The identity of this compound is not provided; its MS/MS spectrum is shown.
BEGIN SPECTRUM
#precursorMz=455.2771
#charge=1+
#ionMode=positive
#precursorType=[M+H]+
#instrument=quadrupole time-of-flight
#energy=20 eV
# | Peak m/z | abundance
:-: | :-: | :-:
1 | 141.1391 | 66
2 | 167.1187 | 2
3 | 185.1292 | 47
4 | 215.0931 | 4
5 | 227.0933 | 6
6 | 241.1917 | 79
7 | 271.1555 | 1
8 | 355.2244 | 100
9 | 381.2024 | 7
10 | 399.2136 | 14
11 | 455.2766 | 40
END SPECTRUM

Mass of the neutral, [M+H]+ basis: 455.2771 - 1.0073 = 454.2698 Da
Searched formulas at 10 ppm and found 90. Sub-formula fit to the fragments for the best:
C17H40ClN8O2P -0.5 ppm, 98%
C24H34N6O3 +1.3 ppm, 100%
C20H39FN2O8 +1.7 ppm, 98%
C24H42N2O2S2 +2.3 ppm, 100%
C18H35N10O2P +3.6 ppm, 98%
Rather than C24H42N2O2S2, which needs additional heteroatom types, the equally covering C24H34N6O3 is selected (+1.3 ppm, RDBE 11).
Main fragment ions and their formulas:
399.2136 C20H27N6O3+, loss of butene (C4H8)
355.2244 C19H27N6O+, loss of a Boc group, as isobutene + CO2 (C5H8O2)
241.1917 C13H25N2O2+, loss of C11H10N4O
185.1292 C9H17N2O2+, loss of C15H18N4O
141.1391 C8H17N2+, loss of C16H18N4O3
Conclusion: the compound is CC(NC(=O)OC(C)(C)C)C1CCCCN1Cc1nnc2n(C)c(=O)c3cc(C)ccc3n12, formula C24H34N6O3.
